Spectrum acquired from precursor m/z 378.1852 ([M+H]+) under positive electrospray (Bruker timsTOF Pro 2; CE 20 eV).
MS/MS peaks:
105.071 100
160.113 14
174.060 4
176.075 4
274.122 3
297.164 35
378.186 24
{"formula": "C19H27N3O3S", "smiles": "N(C(=O)N(CC#C)Cc1ccc(C)cc1)C1CCN(S(=O)(=O)CC)CC1"}
